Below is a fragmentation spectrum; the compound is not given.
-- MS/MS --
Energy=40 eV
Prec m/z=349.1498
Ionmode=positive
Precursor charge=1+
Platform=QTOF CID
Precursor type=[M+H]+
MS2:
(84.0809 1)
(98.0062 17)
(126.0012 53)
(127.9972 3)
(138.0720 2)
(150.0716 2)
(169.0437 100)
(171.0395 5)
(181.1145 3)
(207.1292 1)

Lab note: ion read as [M+H]+, so M = 349.1498 - 1.0073 = 348.1425 Da.
Got 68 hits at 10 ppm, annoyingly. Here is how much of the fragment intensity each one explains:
C11H20F4N4O4 +1.3 ppm, 95%
C17H21FN4OS +1.5 ppm, 100%
C14H22F2N4O2S -1.8 ppm, 100%
C15H26FN2O2PS -3.3 ppm, 100%
C16H26ClFN2OS -3.8 ppm, 100%
Explained-intensity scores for C17H21FN4OS and C14H22F2N4O2S are indistinguishable; the molecular formula is C17H21FN4OS (+1.5 ppm, RDBE 9).
Taking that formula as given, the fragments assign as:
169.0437 C7H9N2OS+, loss of C10H13FN2
126.0012 C5H4NOS+, loss of C12H18FN3
98.0062 C4H4NS+, loss of C13H18FN3O
Fragment-to-structure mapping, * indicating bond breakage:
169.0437 *CCNC(=O)c1cnc(C)s1
126.0012 *C(=O)c1cnc(C)s1
98.0062 *c1cnc(C)s1
We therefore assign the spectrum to c1(F)ccc(N2CCN(CCNC(=O)c3cnc(C)s3)CC2)cc1, a compound of formula C17H21FN4OS.
